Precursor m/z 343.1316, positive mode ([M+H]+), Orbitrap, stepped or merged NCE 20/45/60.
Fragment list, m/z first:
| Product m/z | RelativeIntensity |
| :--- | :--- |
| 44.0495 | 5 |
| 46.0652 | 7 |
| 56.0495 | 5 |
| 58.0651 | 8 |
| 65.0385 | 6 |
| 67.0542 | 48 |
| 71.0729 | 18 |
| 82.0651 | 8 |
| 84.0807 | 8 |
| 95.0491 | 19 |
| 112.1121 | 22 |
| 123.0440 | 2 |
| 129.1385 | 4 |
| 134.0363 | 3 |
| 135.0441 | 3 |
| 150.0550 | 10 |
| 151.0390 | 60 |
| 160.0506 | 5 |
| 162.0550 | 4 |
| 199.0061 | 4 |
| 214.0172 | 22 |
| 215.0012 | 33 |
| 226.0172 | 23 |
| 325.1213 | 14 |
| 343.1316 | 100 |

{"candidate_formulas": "C15H22N2O5S (-1.8 ppm), C11H16ClFN10 (+3.3 ppm), C14H20FN4O3P (-4.0 ppm); 36 CHNOPSFCl formulas within 5 ppm", "formula": "C15H22N2O5S", "precursor_ion": "C15H23N2O5S+", "fragments": "226.0172 C9H8NO4S+; 215.0012 C8H7O5S+; 214.0172 C8H8NO4S+; 151.0390 C8H7O3+; 67.0542 C5H7+", "smiles": "COc1ccc(C(=O)O)c(S(=O)(=O)NCC2CC(N(C)C)C2)c1"}
